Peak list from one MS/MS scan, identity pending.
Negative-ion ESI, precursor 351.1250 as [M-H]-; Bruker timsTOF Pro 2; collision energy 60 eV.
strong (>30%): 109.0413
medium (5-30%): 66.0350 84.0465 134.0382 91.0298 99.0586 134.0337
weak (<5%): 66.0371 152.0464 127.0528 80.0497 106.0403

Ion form [M-H]-; neutral M computed as 351.1250 + 1.0073 = 352.1323.
10 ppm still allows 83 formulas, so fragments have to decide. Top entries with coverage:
C14H26ClN2O4P +1.1 ppm, 96%
C14H20N6O3S +1.5 ppm, 96%
C11H21FN6O4S -1.8 ppm, 96%
C9H15F3N10O2 -2.5 ppm, 96%
C11H18F2N6O5 +4.6 ppm, 96%
Candidates C14H20N6O3S and C9H15F3N10O2 share identical fragment coverage; final call C14H20N6O3S (+1.5 ppm, RDBE 8).
Sub-formulas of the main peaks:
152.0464 C6H6N3O2-, loss of C8H13N3OS
109.0413 C5H5N2O-, loss of C9H14N4O2S
91.0298 C5H3N2-, loss of C9H16N4O3S
84.0465 C4H6NO-, loss of C10H13N5O2S
66.0350 C4H4N-, loss of C10H15N5O3S
Likely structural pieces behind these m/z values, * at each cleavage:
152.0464 *c1noc(C2CC(O)CN2*)n1
109.0413 *CC(*)c1nc(C)no1
84.0465 *C1CC(O)CN1*
The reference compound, o1nc(C)nc1C1CC(O)CN1C(=O)Nc1nnc(CC(C)C)s1, has the formula C14H20N6O3S.
